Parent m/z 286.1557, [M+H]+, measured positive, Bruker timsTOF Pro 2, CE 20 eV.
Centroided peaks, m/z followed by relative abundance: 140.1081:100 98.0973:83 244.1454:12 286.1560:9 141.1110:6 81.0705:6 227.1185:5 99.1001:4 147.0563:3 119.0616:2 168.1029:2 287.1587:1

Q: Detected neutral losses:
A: C2H2O (ketene) to 244.1454
Q: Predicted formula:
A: C16H19N3O2
Q: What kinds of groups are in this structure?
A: amide, benzene ring
Q: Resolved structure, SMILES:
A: C1CCCC1C(NC(C)=O)c1nc(-c2ccccc2)no1
